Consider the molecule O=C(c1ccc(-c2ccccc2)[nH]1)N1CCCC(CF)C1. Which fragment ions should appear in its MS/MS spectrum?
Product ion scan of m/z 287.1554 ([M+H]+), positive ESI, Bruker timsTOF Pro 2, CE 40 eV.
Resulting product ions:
│ Mass │ rel. int. % │ assignment │
│ 73.0453 │ 4 │ C4H6F+ │
│ 79.0542 │ 6 │ C6H7+ │
│ 81.0699 │ 19 │ C6H9+ │
│ 96.0810 │ 2 │ C6H10N+ │
│ 115.0546 │ 45 │  │
│ 118.1031 │ 19 │ C6H13FN+ │
│ 124.0763 │ 3 │ C7H10NO+ │
│ 142.0658 │ 8 │ C7H9FNO+ │
│ 144.0822 │ 6 │ C7H11FNO+ │
│ 170.0607 │ 100 │ C11H8NO+ │
